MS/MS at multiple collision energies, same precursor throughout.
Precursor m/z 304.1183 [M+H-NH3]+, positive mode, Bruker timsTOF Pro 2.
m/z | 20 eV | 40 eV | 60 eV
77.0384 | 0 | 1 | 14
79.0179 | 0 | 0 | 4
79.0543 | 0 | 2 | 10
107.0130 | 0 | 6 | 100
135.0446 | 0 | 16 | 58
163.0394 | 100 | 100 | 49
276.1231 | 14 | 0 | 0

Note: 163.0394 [C9H7O3+] is the top peak at low CE, replaced by 107.0130 [C6H3O2+] once the energy is high.
Question: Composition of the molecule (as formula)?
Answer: C16H20N2O5
Question: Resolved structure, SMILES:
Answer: COCC1(C(N)=O)CCCN1C(=O)c1ccc2c(c1)OCCO2
